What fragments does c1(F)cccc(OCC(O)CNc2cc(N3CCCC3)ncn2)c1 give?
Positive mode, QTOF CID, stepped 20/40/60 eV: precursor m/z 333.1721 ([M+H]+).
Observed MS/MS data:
Peak m/z	I(rel)	assignment
149.086	24
150.091	15	C9H12NO+
177.114	15
178.121	11
189.114	10	C10H13N4+
205.145	14	C11H17N4+
333.174	100	C17H22FN4O2+
